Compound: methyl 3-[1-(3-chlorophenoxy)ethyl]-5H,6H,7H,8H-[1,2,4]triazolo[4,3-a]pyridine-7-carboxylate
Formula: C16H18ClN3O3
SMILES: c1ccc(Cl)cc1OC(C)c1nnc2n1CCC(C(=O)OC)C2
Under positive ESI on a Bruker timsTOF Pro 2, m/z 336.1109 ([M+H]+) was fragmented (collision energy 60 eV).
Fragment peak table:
(78.034,4),(95.061,7),(122.072,2) C6H8N3+,(135.080,3),(148.088,59) C8H10N3+,(150.103,68) C8H12N3+,(176.083,5),(194.093,4) C9H12N3O2+,(208.109,100) C10H14N3O2+
